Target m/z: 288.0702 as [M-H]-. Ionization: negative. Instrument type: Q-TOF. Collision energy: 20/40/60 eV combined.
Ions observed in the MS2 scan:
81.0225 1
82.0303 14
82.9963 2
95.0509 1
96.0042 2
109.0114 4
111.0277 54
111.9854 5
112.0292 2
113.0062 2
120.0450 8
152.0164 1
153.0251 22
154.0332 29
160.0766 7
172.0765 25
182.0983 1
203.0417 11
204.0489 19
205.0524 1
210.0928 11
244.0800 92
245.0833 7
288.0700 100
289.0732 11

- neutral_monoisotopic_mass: 289.0773
- Elemental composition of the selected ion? C15H14NO3S-
- Fragment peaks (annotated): 244.0800 C14H14NOS-, 154.0332 C7H8NOS-, 111.0277 C6H7S-
- Neutral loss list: CO2 (carbon dioxide) to 244.0800
- What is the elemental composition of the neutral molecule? C15H15NO3S
- Compute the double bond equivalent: 9
- Key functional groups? carboxylic acid; amide; benzene ring; thiophene
- Compound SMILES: O=C(CCc1cccs1)NCc1ccc(C(=O)O)cc1
- Name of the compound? 4-{[3-(thiophen-2-yl)propanamido]methyl}benzoic acid
